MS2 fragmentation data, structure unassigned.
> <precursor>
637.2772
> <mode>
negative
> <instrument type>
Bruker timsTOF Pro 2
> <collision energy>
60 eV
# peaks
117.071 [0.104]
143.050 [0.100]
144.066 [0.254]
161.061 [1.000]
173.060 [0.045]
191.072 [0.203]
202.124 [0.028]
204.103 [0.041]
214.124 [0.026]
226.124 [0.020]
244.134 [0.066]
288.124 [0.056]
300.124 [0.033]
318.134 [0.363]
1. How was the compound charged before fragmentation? [2M-H]-
2. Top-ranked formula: C17H21NO5
3. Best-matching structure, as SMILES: O=C(O)CC1CN(C(=O)CC2OCCc3ccccc32)CCO1
